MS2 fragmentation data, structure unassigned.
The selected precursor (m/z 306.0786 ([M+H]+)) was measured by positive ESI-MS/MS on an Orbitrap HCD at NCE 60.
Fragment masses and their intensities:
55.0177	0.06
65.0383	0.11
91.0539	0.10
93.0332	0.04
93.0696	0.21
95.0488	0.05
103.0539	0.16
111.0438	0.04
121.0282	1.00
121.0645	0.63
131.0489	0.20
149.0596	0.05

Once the [M+H]+ adduct is accounted for, M = 306.0786 - 1.0073 = 305.0713 Da.
Formula: C15H15NO4S, -2.8 ppm, RDBE 9 (one of 25 candidates at 5 ppm).
Top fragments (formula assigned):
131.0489 C9H7O+, loss of C6H9NO3S
121.0645 C8H9O+, loss of C7H7NO3S
121.0282 C7H5O2+, loss of C8H11NO2S
103.0539 C8H7+, loss of C7H9NO4S
93.0696 C7H9+, loss of C8H7NO4S
91.0539 C7H7+, loss of C8H9NO4S
65.0383 C5H5+, loss of C10H11NO4S
Cleavage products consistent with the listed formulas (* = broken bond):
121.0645 *c1ccccc1OCC
121.0282 *Oc1ccccc1C(*)=O
Candidate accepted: CCOc1ccccc1C(=O)Nc1ccsc1C(=O)OC, C15H15NO4S.
